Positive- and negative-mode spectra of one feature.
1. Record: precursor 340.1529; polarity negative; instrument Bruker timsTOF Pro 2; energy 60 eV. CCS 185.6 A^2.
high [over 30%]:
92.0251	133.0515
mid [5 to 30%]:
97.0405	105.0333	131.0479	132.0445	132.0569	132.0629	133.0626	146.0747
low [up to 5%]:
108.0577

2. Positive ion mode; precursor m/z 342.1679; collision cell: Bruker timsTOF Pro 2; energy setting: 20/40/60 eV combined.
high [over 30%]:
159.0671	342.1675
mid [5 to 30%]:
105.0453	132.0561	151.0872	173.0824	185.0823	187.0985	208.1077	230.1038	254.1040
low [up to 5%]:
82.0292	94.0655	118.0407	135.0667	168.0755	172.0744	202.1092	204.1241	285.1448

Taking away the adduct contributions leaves 341.1602 from 340.1529 as [M-H]-, 341.1606 from 342.1679 as [M+H]+.
FORMULA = C16H19N7O2
FRAGMENTS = from the [M-H]- precursor, 133.0626 C7H7N3-, 133.0515 C6H5N4-, 132.0569 C7H6N3-, 97.0405 C4H5N2O-, 92.0251 C4H2N3-
SMILES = Cn1c(N2CCC(Nc3nccn4nccc34)C2)cc(=O)n(C)c1=O
